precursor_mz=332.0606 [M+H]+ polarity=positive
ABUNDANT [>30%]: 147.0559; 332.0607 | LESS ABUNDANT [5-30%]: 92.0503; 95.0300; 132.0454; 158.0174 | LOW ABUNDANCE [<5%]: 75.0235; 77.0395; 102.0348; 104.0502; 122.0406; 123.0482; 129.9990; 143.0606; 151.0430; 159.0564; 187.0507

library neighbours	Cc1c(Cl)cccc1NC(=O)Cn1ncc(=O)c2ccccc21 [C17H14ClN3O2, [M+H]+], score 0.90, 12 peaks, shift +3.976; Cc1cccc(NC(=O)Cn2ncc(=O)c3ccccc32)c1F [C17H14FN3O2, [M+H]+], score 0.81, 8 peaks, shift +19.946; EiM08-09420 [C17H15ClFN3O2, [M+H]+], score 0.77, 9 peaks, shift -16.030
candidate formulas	C11H8F3N5O4 (+1.5 ppm), C16H11ClFN3O2 (+2.8 ppm), C7H15F5N3O2PS (-2.9 ppm), C14H7F6N3 (-3.3 ppm), C13H15ClFN3O2S (-7.3 ppm); 84 CHNOPSFCl formulas within 10 ppm
formula	C16H11ClFN3O2
fragments	158.0174 C7H6ClFN+, 122.0406 C7H5FN+, 95.0300 C6H4F+
smiles	O=C(Cn1ncc(=O)c2ccccc21)Nc1cc(F)ccc1Cl
name	N-(2-chloro-5-fluorophenyl)-2-(4-oxo-1,4-dihydrocinnolin-1-yl)acetamide
instrument	Bruker timsTOF Pro 2
collision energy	20/40/60 eV combined
ccs	176.3
